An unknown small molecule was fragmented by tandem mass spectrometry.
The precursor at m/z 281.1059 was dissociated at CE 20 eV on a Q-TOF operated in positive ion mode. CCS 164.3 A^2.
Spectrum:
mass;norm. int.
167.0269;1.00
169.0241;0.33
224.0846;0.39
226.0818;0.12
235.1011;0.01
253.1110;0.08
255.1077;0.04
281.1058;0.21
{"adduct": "[M+H]+", "formula": "C14H17ClN2O2", "groups": "amide, lactam, benzene ring, piperazine, aryl chloride", "smiles": "Cc1cc(Cl)c(C(=O)N2CC(=O)NC(C)C2)cc1C"}
